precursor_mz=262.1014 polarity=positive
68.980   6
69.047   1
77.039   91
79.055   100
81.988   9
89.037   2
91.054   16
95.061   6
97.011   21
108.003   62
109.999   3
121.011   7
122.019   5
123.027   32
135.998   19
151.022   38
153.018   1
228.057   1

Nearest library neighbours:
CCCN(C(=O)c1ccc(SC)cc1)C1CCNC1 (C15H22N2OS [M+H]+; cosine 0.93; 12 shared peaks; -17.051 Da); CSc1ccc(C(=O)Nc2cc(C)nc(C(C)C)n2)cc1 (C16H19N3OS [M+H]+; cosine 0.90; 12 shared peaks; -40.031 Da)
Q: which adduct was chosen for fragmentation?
[M+H]+
Molecular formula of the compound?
C13H15N3OS
SMILES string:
CSc1ccc(C(=O)Nc2c(C)n[nH]c2C)cc1
Which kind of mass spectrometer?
Bruker timsTOF Pro 2
Which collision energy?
60 eV
CCS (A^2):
170.4
